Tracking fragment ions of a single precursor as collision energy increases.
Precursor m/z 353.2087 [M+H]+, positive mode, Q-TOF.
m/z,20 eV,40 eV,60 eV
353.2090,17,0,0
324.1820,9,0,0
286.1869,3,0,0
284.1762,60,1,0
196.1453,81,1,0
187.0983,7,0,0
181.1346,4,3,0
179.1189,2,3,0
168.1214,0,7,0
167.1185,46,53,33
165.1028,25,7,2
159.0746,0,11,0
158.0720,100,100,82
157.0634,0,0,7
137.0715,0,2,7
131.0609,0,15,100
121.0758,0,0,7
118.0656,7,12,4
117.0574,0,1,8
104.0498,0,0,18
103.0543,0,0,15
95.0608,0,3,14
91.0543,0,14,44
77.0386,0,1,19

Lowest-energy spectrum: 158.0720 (C9H8N3+) on top. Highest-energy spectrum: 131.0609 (C8H7N2+) on top.
Question: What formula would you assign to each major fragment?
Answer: 284.1762 C17H22N3O+, 196.1453 C10H18N3O+, 167.1185 C9H15N2O+, 165.1028 C9H13N2O+, 158.0720 C9H8N3+, 131.0609 C8H7N2+, 118.0656 C8H8N+, 104.0498 C7H6N+
Question: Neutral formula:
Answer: C19H24N6O
Question: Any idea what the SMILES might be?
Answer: Cn1nccc1C1OCCCC1CNC(c1ccccc1)c1nnc[nH]1
Question: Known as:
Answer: {[(2R,3S)-2-(1-methyl-1H-pyrazol-5-yl)oxan-3-yl]methyl}[phenyl(4H-1,2,4-triazol-3-yl)methyl]amine
